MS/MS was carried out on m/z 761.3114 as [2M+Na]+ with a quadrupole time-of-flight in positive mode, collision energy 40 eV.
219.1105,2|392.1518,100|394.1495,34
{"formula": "C18H25ClFN3O2", "name": "3-({[(2-chloro-6-fluorophenyl)methyl](methyl)carbamoyl}amino)-N-cyclohexylpropanamide", "smiles": "CN(Cc1c(F)cccc1Cl)C(=O)NCCC(=O)NC1CCCCC1"}
